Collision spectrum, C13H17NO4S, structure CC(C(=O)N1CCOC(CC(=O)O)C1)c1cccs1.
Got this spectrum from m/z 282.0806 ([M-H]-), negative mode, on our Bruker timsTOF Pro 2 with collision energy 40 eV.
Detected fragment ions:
82.996 = 82 (C4H3S-)
96.005 = 332
110.023 = 85 (C5H4NO2-)
111.027 = 999 (C6H7S-)
111.031 = 132 (C5H5NO2-)
144.068 = 485
159.072 = 30
Collision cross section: 166.2
